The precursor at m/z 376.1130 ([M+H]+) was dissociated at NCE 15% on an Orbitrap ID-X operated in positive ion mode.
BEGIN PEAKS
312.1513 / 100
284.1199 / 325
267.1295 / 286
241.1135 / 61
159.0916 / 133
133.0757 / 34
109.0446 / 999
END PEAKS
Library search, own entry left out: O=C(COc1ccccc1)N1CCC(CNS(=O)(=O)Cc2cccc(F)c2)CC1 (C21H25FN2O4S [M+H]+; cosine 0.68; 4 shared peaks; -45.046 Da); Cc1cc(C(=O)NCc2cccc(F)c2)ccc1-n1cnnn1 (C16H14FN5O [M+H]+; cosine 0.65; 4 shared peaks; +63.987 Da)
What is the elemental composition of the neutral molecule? C18H18FN3O3S
Do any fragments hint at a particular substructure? 109.0446 = fluorobenzyl
Deduced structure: O=C(CN1c2ccccc2N(C2CC2)S1(=O)=O)NCc1ccc(F)cc1
